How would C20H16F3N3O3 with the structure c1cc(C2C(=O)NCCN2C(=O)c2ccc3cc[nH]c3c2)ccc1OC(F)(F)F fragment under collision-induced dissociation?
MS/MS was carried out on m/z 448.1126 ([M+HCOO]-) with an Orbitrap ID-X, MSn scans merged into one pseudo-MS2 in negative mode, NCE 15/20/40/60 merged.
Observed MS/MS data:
30-100% | 402.1070 84.9901
5-30% | 41.9981 115.0422 116.0500
0-5% | 171.0558 333.0853 141.0452 68.9956 331.0695 144.0448 44.9978
